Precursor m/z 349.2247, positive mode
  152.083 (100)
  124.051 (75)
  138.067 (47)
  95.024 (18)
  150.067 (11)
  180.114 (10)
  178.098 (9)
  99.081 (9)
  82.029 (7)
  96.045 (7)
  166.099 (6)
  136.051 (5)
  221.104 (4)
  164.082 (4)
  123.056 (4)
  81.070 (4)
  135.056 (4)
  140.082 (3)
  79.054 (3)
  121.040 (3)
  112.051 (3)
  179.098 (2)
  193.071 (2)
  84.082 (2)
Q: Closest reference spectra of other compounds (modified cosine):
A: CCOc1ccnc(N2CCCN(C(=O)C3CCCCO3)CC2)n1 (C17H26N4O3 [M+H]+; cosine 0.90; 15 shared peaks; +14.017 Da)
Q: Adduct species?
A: [M+H]+
Q: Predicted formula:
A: C18H28N4O3
Q: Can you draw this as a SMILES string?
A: CCOc1ccnc(N2CCCN(C(=O)C3CCCOC3C)CC2)n1
Q: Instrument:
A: Bruker timsTOF Pro 2
Q: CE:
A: 60 eV
Q: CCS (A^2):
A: 178.9
